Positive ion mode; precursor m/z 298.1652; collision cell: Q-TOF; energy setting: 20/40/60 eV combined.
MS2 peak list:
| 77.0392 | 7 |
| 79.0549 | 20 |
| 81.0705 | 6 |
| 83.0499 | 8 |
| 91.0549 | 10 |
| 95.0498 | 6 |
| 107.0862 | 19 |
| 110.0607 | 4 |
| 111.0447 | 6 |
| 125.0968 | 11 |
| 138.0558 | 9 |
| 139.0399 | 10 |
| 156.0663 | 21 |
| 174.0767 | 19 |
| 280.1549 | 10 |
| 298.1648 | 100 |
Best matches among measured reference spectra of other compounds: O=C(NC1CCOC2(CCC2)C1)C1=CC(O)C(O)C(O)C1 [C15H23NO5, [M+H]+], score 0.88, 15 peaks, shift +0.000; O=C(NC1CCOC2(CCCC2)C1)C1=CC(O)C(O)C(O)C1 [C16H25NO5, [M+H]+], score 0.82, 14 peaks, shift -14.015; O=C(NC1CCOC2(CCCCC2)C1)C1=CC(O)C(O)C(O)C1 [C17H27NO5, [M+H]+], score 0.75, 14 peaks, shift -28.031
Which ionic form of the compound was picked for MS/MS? [M+H]+
Neutral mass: 297.1576
Which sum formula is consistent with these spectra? C15H23NO5
Note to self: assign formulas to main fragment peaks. 174.0767 C7H12NO4+; 156.0663 C7H10NO3+; 125.0968 C8H13O+; 107.0862 C8H11+; 79.0549 C6H7+
Compound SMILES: O=C(NC1CCCC2OCCC12)C1=CC(O)C(O)C(O)C1
